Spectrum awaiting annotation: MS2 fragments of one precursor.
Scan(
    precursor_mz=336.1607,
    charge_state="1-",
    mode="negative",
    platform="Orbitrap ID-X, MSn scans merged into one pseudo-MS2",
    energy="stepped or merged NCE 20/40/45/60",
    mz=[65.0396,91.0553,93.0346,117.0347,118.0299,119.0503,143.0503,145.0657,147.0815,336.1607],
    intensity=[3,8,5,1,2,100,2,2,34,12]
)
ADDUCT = [M-H]-
FORMULA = C21H23NO3
SMILES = COc1cccc(C2(NC(=O)C3CCCc4c(O)cccc43)CC2)c1
